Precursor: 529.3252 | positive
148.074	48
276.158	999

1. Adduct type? [2M+Na]+
2. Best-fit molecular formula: C14H23NO3
3. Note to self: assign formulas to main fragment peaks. 276.158 C14H23NNaO3+; 148.074 C7H11NNaO+
4. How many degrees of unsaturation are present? 4
5. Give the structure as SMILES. CC(CN(C(=O)C1CCCCC1)C1CC1)C(=O)O
6. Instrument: Bruker timsTOF Pro 2
7. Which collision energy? 20/40/60 eV combined
8. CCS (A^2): 227.6
